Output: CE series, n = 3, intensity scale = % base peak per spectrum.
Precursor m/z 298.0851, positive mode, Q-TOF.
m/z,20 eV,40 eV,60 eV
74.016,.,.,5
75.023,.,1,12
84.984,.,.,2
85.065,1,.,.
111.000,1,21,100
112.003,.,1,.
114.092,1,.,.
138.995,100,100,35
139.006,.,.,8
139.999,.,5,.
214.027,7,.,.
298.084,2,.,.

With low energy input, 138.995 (C7H4ClO+) is the prominent product ion; with high energy input, 111.000 (C6H4Cl+) is.
- Precursor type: [M+H]+
- State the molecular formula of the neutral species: C14H16ClNO4
- Library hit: 2-[1-(2-chlorophenyl)-N-(oxan-4-yl)formamido]acetic acid
- Any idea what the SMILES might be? O=C(O)CN(C(=O)c1ccccc1Cl)C1CCOCC1
